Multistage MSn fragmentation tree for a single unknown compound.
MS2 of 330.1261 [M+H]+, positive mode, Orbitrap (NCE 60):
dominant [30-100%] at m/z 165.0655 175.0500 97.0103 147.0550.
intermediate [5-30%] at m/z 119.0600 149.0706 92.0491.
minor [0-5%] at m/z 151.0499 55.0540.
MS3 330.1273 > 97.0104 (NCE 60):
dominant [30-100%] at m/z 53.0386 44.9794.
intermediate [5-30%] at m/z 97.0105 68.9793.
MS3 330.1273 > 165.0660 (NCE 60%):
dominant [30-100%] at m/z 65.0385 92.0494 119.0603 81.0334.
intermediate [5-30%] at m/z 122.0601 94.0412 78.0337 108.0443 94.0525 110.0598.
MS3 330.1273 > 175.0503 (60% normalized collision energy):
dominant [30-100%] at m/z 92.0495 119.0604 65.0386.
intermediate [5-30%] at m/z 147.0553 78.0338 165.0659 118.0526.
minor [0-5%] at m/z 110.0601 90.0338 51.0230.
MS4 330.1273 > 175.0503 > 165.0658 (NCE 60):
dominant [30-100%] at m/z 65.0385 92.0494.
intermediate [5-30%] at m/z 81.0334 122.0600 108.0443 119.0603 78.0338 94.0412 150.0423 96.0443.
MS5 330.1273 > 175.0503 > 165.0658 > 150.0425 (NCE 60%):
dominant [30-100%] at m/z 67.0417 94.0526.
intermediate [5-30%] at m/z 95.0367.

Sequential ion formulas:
C17H20N3O2S+ -(C12H15N3O2)-> C5H5S+
C17H20N3O2S+ -(C8H13NS)-> C9H7N2O2+
FORMULA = C17H19N3O2S
SMILES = CC(CNC(=O)c1ccc2[nH]c(=O)n(C)c2c1)Cc1cccs1
